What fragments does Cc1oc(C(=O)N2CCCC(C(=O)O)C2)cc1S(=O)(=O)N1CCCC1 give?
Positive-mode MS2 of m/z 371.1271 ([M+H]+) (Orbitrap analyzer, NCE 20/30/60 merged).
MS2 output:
{"peaks": [[371.127,52],[353.117,39],[325.122,17],[282.043,45],[242.048,100],[172.990,43],[125.023,31],[112.076,16],[94.065,68],[70.065,77],[67.054,18],[53.038,61]]}
